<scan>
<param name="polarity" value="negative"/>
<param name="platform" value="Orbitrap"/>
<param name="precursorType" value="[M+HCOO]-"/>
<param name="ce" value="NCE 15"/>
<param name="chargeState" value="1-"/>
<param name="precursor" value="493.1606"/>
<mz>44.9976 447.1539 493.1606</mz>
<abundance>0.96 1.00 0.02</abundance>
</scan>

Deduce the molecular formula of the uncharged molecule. C23H23F3N2O4
Assigned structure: c1c(CNC(=O)C2(C)CCN(C(=O)c3ccccc3C(F)(F)F)CC2)ccc2c1OCO2
What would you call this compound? N-[(2H-1,3-BENZODIOXOL-5-YL)METHYL]-4-METHYL-1-[2-(TRIFLUOROMETHYL)BENZOYL]PIPERIDINE-4-CARBOXAMIDE
